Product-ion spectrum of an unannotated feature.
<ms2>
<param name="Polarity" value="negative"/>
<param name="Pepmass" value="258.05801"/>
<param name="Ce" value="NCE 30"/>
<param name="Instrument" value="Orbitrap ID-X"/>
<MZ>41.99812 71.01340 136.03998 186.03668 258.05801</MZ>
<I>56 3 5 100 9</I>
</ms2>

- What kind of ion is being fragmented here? [M-H]-
- Assigned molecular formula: C11H11F2NO4
- Substructures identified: carboxylic acid, amide, benzene ring
- SMILES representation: O=C(O)CCNC(=O)c1cccc(OC(F)F)c1
